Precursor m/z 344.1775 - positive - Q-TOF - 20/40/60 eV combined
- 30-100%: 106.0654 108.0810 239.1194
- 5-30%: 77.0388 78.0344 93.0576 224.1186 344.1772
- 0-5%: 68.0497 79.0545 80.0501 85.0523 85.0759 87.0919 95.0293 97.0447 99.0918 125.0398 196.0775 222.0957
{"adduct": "[M+H]+", "candidate_formulas": "C12H22FN9S (-0.2 ppm), C19H22FN3O2 (+1.8 ppm), C9H26ClN9OS (+9.5 ppm); 44 CHNOPSFCl formulas within 10 ppm", "formula": "C19H22FN3O2", "smiles": "CC(c1cccnc1)N1CCN(C(=O)COc2ccccc2F)CC1"}
